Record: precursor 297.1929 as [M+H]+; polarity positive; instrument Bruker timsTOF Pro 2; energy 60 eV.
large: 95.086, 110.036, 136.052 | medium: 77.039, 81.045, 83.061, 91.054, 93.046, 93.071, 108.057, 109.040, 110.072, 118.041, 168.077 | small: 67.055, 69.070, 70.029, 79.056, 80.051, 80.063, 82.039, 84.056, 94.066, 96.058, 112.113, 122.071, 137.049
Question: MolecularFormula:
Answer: C14H24N4O3
Question: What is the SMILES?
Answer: c1cn(CCOC)nc1NC(=O)NCC1CCCCC1O
